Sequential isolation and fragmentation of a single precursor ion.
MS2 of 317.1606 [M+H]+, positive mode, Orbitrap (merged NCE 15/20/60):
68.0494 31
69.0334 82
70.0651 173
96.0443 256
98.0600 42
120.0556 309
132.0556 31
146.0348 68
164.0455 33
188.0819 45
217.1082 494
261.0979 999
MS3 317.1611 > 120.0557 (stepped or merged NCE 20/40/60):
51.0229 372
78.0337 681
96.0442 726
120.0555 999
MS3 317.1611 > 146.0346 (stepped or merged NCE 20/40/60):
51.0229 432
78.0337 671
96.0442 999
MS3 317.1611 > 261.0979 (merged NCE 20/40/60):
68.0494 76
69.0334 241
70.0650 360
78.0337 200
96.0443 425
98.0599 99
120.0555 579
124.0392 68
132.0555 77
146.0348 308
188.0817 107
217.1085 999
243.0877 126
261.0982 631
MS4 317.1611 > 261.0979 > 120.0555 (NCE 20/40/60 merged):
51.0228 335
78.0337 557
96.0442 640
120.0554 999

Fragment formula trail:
C16H21N4O3+ -(C10H15NO3)-> C6H6N3+
C16H21N4O3+ -(C9H17NO2)-> C7H4N3O+
C16H21N4O3+ -(C4H8)-> C12H13N4O3+ -(C6H7NO3)-> C6H6N3+
Question: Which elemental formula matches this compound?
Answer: C16H20N4O3
Question: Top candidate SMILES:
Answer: CC(C)(C)OC(=O)N1CCC(c2nc(-c3ccccn3)no2)C1
